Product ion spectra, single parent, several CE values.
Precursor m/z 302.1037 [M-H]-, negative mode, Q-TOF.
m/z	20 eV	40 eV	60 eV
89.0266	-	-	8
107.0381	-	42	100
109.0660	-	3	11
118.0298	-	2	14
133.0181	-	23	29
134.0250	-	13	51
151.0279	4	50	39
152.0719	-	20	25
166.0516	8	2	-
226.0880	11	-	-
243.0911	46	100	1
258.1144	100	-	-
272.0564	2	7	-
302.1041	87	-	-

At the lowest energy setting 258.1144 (C15H16NO3-) is the base peak; at the highest, 107.0381 (C6H5NO-) is.
1. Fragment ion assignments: 258.1144 C15H16NO3-, 243.0911 C14H13NO3-, 226.0880 C14H12NO2-, 152.0719 C8H10NO2-, 151.0279 C7H5NO3-, 134.0250 C7H4NO2-, 133.0181 C7H3NO2-, 118.0298 C7H4NO-
2. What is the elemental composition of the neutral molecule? C16H17NO5
3. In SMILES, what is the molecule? CCCc1occc1C(=O)Nc1ccc(C(=O)O)cc1OC
